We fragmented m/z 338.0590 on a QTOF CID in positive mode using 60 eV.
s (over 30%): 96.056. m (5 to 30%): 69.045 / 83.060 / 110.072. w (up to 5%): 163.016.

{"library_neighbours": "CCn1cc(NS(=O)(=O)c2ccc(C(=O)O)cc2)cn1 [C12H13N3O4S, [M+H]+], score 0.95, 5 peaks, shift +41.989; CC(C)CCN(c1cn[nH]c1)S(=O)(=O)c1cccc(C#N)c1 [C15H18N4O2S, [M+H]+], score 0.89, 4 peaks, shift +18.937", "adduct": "[M+H]+", "candidate_formulas": "C9H12F5N3O3S (-0.7 ppm), C12H11F4N3O2S (+2.7 ppm), C17H9ClFN5 (-3.9 ppm); 102 CHNOPSFCl formulas within 10 ppm", "formula": "C12H11F4N3O2S", "smiles": "O=S(=O)(Nc1cnn(CC)c1)c1ccc(F)cc1C(F)(F)F"}
